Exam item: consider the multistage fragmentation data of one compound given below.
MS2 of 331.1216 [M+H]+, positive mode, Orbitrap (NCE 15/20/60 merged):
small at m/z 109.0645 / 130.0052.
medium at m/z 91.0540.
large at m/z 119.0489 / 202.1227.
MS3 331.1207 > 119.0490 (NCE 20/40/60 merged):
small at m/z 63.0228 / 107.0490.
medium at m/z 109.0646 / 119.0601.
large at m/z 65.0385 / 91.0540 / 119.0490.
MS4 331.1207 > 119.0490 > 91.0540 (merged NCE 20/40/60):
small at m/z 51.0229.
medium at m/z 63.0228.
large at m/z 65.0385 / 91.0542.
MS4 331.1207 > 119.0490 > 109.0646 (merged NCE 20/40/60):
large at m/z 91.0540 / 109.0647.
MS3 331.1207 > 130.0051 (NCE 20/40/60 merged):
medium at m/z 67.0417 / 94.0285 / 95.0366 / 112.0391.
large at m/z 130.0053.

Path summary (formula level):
C18H20ClN2O2+ -(C10H13ClN2O)-> C8H7O+ -(CO)-> C7H7+
C18H20ClN2O2+ -(C13H15NO)-> C5H5ClNO+
MolecularFormula: C18H19ClN2O2
Structural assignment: Cc1ccccc1C(=O)N1CCCC(Oc2ccncc2Cl)C1
